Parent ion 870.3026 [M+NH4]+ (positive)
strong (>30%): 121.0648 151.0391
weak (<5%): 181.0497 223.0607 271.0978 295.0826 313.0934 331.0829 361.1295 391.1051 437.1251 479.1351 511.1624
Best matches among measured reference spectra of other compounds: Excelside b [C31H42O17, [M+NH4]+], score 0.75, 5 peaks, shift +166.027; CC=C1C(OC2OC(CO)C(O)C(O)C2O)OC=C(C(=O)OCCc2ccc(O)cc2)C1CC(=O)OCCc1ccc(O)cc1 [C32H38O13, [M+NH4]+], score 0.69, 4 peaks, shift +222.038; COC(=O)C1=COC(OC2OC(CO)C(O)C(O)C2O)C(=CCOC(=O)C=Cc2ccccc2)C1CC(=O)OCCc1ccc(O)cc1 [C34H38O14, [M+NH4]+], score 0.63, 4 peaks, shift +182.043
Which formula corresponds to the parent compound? C39H48O21
So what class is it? Hydrolyzable tannins
SMILES: COC(=O)C1=COC(OC2OC(CO)C(O)C(O)C2O)C(=CCOC(=O)c2ccc(OC3OC(CO)C(O)C(O)C3O)c(OC)c2)C1CC(=O)OCCc1ccc(O)cc1
Instrument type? Orbitrap ID-X
CE: NCE 20%
